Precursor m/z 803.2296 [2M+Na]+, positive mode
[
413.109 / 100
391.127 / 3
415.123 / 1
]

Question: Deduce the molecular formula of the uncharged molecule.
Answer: C20H17F3N2O3
Question: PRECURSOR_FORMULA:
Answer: C40H34F6N4NaO6+
Question: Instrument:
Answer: Bruker timsTOF Pro 2
Question: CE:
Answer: 40 eV
Question: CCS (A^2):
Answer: 280.3
